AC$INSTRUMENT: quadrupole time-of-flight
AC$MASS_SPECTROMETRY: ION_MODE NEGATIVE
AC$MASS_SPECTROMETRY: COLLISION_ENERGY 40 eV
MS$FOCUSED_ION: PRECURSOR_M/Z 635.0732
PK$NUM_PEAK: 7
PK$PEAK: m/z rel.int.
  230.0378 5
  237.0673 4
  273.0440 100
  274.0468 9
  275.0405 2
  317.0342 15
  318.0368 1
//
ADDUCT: [2M-H]-
FORMULA: C15H11ClN2O4
GROUPS: carboxylic acid; amide; benzene ring; aryl chloride
SMILES: NC(=O)c1cccc(C(=O)Nc2ccc(Cl)c(C(=O)O)c2)c1
